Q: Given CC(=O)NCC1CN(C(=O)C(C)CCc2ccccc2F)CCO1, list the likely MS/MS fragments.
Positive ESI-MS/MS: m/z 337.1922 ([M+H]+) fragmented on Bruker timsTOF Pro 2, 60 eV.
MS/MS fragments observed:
83.0299 6
100.0765 7 C5H10NO+
109.0458 100 C7H6F+
Ion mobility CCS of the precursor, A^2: 174.4
